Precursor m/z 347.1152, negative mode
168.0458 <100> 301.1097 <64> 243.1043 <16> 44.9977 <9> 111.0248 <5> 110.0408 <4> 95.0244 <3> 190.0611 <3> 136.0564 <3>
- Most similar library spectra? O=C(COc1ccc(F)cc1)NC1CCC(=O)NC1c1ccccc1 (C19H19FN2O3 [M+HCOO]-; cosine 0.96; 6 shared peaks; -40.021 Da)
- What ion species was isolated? [M+HCOO]-
- Which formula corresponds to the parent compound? C15H15FN4O2
- Looking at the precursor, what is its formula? C16H16FN4O4-
- Product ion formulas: 301.1097 C15H14FN4O2-, 111.0248 C6H4FO-, 95.0244 C4H3N2O-
- Compute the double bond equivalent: 10
- Functional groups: amide; benzene ring; aryl fluoride
- Proposed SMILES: O=C(COc1ccc(F)cc1)NC1CN(c2cnccn2)C1
- MS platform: Orbitrap ID-X
- Energy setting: NCE 20
